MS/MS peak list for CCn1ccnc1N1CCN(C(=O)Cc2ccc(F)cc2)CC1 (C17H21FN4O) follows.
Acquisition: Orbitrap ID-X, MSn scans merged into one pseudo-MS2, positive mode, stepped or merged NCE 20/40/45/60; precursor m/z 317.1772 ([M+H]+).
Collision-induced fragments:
strong (above 30% of base peak) at m/z 181.145 [C9H17N4+] 317.177 [C17H22FN4O+].
medium (5-30%) at m/z 69.045 [C3H5N2+] 70.065 [C4H8N+] 84.055 96.056 [C4H6N3+] 109.045 [C7H6F+] 110.071 [C5H8N3+] 112.087 [C5H10N3+] 138.102 [C7H12N3+] 179.129 [C9H15N4+].
weak (below 5%) at m/z 83.029.
